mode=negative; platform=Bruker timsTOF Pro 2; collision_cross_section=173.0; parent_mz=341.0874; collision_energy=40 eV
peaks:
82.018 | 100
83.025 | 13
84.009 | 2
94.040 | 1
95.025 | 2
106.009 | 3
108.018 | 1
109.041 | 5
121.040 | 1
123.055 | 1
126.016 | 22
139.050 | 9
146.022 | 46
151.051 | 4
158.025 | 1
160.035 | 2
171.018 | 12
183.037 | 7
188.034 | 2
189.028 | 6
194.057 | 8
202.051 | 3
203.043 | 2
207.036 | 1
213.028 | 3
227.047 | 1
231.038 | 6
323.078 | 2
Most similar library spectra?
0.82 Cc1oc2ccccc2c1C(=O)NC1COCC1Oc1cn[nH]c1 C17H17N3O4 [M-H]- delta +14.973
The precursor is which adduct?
[M-H]-
If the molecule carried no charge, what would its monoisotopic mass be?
342.0940
What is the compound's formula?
C14H13F3N4O3
Formula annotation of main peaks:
146.022 C6H3F3N-; 126.016 C6H2F2N-; 82.018 C3H2N2O-
Translate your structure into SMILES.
O=C(NC1COCC1Oc1cn[nH]c1)c1ccc(C(F)(F)F)cn1
